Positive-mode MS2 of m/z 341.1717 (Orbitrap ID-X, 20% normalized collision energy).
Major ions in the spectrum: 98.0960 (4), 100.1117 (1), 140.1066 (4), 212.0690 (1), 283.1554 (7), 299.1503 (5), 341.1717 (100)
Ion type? [M+H]+
Formulas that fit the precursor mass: C17H20N6O2 (-1.0 ppm), C14H29FN2O2S2 (-3.0 ppm), C14H21FN6O3 (-4.4 ppm), C25H21F (+5.0 ppm); 25 CHNOPSFCl formulas within 5 ppm
Which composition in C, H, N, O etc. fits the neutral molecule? C17H20N6O2
Which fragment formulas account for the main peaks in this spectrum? 140.1066 C8H14NO+; 98.0960 C6H12N+
What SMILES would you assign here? CC1CCCN(C(=O)Cn2c(-c3nonc3N)nc3ccccc32)C1
Assigned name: 4-{1-[2-(3-methylpiperidin-1-yl)-2-oxoethyl]-1H-benzimidazol-2-yl}-1,2,5-oxadiazol-3-amine
